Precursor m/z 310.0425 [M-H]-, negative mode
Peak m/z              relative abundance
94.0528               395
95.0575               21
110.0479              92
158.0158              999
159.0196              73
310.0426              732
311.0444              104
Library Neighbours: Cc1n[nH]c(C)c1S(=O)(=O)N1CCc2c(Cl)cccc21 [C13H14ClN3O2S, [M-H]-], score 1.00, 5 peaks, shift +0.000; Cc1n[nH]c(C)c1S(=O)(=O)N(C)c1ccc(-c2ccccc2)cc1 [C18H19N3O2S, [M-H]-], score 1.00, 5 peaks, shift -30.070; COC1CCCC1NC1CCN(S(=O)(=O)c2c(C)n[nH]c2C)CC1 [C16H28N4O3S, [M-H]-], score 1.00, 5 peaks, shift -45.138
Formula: C13H14ClN3O2S
Fragments: 94.0528 C5H6N2-
Smiles: Cc1n[nH]c(C)c1S(=O)(=O)N1CCc2cc(Cl)ccc21
Name: 5-chloro-1-[(3,5-dimethyl-1H-pyrazol-4-yl)sulfonyl]-2,3-dihydro-1H-indole
Instrument: Bruker timsTOF Pro 2
Collision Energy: stepped 20/40/60 eV
Ccs: 165.3
